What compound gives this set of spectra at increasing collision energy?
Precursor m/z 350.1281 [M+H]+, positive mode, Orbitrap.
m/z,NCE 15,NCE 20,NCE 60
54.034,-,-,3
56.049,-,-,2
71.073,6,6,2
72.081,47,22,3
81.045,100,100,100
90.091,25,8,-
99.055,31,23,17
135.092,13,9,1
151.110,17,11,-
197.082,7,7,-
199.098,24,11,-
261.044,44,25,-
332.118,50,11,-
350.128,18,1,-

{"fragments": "332.118 C15H18N5O2S+; 261.044 C11H9N4O2S+; 199.098 C11H11N4+; 90.091 C4H12NO+; 81.045 C4H5N2+; 72.081 C4H10N+", "formula": "C15H19N5O3S", "smiles": "CC(C)(O)CNS(=O)(=O)c1ccc(C#N)cc1NCc1ccn[nH]1"}
